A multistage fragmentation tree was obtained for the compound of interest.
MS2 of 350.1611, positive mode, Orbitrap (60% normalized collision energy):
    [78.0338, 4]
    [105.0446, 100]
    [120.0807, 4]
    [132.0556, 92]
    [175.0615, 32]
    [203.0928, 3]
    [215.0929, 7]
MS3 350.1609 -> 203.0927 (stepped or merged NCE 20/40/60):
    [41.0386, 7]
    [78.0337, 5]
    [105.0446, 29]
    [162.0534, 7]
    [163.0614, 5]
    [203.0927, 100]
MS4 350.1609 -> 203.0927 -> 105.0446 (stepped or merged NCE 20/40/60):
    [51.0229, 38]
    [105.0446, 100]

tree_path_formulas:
C19H20N5O2+ -(C9H9NO)-> C10H11N4O+
How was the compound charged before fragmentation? [M+H]+. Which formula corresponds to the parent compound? C19H19N5O2. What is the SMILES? Cc1ccccc1NC(=O)Cn1nc(-c2cccnc2)n(C2CC2)c1=O.
